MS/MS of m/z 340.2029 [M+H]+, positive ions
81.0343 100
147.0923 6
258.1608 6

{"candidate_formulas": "C20H25N3O2 (+2.8 ppm), C15H26ClN7 (+5.3 ppm), C17H26F5N (-8.6 ppm), C25H25N (-9.1 ppm); 29 CHNOPSFCl formulas within 10 ppm", "formula": "C20H25N3O2", "precursor_ion": "C20H26N3O2+", "fragments": "258.1608 C15H20N3O+; 147.0923 C9H11N2+; 81.0343 C5H5O+", "groups": "amide, pyridine, pyrrolidine, furan", "smiles": "O=C(c1cc(N2CCCC2)ccn1)N(Cc1ccco1)C1CCCC1", "instrument": "Bruker timsTOF Pro 2", "collision_energy": "40 eV", "ccs": "183.3"}
